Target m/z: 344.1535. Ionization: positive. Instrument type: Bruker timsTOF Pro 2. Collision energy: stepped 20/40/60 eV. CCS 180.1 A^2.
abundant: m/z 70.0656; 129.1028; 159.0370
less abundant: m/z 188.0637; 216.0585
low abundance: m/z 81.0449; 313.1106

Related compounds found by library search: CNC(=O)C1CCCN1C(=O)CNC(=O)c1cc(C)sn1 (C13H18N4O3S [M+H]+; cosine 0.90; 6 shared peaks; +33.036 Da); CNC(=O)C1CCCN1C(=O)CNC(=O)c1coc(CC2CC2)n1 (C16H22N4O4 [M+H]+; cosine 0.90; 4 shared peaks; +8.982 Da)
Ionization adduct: [M+H]+
Elemental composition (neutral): C14H19F2N5O3
Precursor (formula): C14H20F2N5O3+
Product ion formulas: 159.0370 C6H5F2N2O+; 129.1028 C6H13N2O+; 70.0656 C4H8N+
Which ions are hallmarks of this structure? 70.0656 = pyrrolinium (proline/pyrrolidine immonium)
What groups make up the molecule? amide; pyrrolidine; pyrazole
Inferred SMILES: CNC(=O)C1CCCN1C(=O)CNC(=O)c1cc(C(F)F)n(C)n1
